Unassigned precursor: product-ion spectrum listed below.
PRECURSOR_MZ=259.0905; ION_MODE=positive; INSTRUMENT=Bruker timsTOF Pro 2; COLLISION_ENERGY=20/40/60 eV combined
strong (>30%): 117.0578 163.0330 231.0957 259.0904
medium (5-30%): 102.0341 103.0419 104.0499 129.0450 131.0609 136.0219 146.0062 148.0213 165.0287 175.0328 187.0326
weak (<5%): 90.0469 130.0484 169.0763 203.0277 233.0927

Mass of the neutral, [M+H-NH3]+ basis: 259.0905 + 16.0193 = 275.1098 Da
A 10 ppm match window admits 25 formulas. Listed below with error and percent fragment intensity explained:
C9H20F2NO4P -0.1 ppm, 51%
C8H16F3N3O4 +1.8 ppm, 61%
C14H17N3OS +2.0 ppm, 93%
C11H18FN3O2S -2.2 ppm, 55%
C7H14FN9S +7.6 ppm, 53%
Highest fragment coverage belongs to C14H17N3OS, which deviates by +2.0 ppm and has RDBE 8.
Fragment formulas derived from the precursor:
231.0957 C13H15N2S+, loss of carbon monoxide (CO)
175.0328 C9H7N2S+, loss of C5H8O
163.0330 C8H7N2S+, loss of C6H8O
146.0062 C8H4NS+, loss of C6H11NO
131.0609 C8H7N2+, loss of C6H8OS
Portions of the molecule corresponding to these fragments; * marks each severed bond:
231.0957 *C(CCCC)Sc1nncc2ccccc12
175.0328 *C(*)Sc1nncc2ccccc12
163.0330 *Sc1nncc2ccccc12
131.0609 *c1nncc2ccccc12
Top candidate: 2-(phthalazin-1-ylsulfanyl)hexanamide, C14H17N3OS, SMILES CCCCC(Sc1nncc2ccccc12)C(N)=O
